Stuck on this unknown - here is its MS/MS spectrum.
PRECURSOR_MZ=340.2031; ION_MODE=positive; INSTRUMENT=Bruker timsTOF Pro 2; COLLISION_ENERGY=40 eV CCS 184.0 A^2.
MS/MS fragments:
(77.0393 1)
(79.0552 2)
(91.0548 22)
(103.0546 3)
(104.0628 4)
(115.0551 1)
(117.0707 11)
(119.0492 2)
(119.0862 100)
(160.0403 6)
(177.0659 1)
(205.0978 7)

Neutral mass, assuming [M+H]+: 340.2031 - 1.0073 = 339.1958 Da.
Formula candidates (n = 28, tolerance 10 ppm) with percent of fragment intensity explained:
C17H26FN3O3 0.0 ppm, 96%
C20H25N3O2 +3.4 ppm, 98%
C13H22FN9O +7.9 ppm, 97%
No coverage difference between C20H25N3O2 and C13H22FN9O was observed; formula = C20H25N3O2 (+3.4 ppm, RDBE 10).
Fragment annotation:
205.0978 C11H13N2O2+, loss of C9H13N
160.0403 C9H6NO2+, loss of C11H20N2
119.0862 C9H11+, loss of C11H15N3O2
117.0707 C9H9+, loss of C11H17N3O2
91.0548 C7H7+, loss of C13H19N3O2; benzyl/tropylium
Cleavage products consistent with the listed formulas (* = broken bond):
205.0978 *C(=O)NCc1cccc(C(=O)NCC)c1
160.0403 *C(=O)NCc1cccc(C(*)=O)c1
119.0862 *Cc1ccc(CC)cc1
117.0707 *Cc1ccc(CC)cc1
Best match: N-ethyl-3-[({[(4-ethylphenyl)methyl]carbamoyl}amino)methyl]benzamide (C20H25N3O2), SMILES CCNC(=O)c1cccc(CNC(=O)NCc2ccc(CC)cc2)c1
